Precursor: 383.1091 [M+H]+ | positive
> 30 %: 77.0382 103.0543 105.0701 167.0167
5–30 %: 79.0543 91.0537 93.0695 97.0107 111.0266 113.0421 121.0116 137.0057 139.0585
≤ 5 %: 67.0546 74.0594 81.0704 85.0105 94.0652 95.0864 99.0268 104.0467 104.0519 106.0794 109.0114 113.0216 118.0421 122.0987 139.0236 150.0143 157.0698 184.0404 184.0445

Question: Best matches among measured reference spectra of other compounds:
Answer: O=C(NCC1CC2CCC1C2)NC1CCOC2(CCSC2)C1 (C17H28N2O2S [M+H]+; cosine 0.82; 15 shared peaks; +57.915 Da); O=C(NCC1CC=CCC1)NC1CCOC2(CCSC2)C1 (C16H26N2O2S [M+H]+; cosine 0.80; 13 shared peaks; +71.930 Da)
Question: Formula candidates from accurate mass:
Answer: C17H22N2O4S2 (-0.7 ppm), C10H16F6N6OS (+2.0 ppm), C14H23O10P (-2.8 ppm); 164 CHNOPSFCl formulas within 10 ppm
Question: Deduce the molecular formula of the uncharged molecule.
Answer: C17H22N2O4S2
Question: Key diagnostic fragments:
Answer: 91.0537 = benzyl/tropylium; 77.0382 = phenyl
Question: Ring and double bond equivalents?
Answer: 8
Question: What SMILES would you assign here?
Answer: O=C(NC1CCOC2(CCSC2)C1)NC1CS(=O)(=O)c2ccccc21
Question: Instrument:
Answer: Bruker timsTOF Pro 2
Question: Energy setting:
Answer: 60 eV
Question: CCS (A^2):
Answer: 184.8
